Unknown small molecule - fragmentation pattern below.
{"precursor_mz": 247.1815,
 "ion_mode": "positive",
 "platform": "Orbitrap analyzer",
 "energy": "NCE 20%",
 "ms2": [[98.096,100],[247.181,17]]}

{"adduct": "[M+H]+", "formula": "C15H22N2O", "rdbe": "6", "smiles": "Cc1cccc(C)c1NC(=O)C1CCCCN1C", "name": "mepivacaine"}
